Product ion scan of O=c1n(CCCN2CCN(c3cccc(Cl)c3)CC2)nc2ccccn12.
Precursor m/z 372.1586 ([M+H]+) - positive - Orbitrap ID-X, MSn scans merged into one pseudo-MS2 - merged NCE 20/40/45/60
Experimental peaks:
- Intense (>30%): 51.023,78.034,92.037,96.044,148.050,176.082,372.158
- Moderate (5-30%): 41.026,65.026,93.045,120.032,133.076,148.087
- Faint (<5%): 52.018,64.018,79.042,105.045,119.060,120.056,121.076
